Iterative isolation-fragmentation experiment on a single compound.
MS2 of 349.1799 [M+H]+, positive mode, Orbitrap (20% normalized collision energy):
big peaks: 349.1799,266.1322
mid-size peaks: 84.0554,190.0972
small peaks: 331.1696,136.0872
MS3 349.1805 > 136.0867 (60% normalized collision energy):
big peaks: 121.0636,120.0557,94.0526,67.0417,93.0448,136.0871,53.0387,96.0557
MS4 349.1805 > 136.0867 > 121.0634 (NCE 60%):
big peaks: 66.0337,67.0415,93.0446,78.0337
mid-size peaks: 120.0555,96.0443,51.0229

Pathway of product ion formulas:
C16H25N6OS+ -(C9H15N3OS)-> C7H10N3+ -(CH3)-> C6H7N3+
Question: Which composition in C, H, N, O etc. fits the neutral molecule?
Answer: C16H24N6OS
Question: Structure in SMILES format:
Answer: c1(C2CCCCC2)nsc(N2CCC(O)(c3ncnn3C)CC2)n1
